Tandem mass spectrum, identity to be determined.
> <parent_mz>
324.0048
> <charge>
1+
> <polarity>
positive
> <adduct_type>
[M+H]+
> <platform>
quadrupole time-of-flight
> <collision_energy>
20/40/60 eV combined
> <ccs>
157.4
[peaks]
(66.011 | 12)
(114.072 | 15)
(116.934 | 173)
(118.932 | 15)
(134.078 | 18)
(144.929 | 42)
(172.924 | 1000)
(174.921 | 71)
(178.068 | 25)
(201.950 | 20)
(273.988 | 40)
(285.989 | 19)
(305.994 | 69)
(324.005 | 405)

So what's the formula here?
C11H12BrF2NO3
Q: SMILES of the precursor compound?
O=C(c1ccc(Br)o1)N1CCC(F)(F)C(CO)C1
